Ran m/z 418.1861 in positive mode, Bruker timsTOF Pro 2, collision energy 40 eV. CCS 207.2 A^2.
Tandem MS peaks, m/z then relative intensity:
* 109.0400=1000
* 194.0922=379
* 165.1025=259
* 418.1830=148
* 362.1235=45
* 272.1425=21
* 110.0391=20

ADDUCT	[M+Na]+
FORMULA	C21H25N5O3
SMILES	Cc1cc(C(=O)N2CCOCC2c2noc(-c3ccccc3)n2)nn1C(C)(C)C
